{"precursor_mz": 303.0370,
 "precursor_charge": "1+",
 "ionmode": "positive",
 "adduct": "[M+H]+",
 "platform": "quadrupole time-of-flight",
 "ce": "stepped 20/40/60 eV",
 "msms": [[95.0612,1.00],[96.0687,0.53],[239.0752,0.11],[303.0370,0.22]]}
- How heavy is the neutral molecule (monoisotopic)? 302.0292
- Give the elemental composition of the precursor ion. C12H13ClFN2O2S+
- Fragment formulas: 96.0687 C5H8N2+
- Formula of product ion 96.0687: C5H8N2+
- Mass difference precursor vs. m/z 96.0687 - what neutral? C7H5ClFO2S
- Top-ranked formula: C12H12ClFN2O2S
- What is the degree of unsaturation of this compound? 7
- What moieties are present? benzene ring, pyrazole, aryl fluoride, aryl chloride
- Structure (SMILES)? Cn1nccc1CS(=O)(=O)Cc1c(F)cccc1Cl
